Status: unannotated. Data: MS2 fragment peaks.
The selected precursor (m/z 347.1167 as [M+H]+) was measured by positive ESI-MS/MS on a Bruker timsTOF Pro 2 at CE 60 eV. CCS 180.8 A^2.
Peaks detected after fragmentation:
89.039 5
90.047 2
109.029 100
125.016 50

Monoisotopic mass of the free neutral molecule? 346.1084
Write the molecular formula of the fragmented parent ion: C18H20ClN2O3+
Peak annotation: 125.016 C7H6Cl+, 109.029 C6H5O2+, 89.039 C7H5+
Assignment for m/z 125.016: C7H6Cl+
Neutral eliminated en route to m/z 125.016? C11H14N2O3
Diagnostic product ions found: 125.016 = chlorobenzyl
What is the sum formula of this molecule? C18H19ClN2O3
How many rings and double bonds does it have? 10
Structure, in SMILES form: Cc1occc1C(=O)N1CCN(C(=O)Cc2ccccc2Cl)CC1
